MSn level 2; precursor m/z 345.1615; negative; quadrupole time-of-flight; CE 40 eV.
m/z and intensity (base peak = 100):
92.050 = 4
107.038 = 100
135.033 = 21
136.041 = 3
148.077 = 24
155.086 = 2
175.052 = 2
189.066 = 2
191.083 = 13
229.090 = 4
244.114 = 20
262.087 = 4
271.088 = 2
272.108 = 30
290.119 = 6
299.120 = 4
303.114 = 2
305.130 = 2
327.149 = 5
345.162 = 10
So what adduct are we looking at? [M-H]-. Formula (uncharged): C22H22N2O2. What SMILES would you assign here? Cc1cc(=O)c(C(=O)N(C2CC2)C(C)c2ccc3ccccc3c2)c[nH]1.
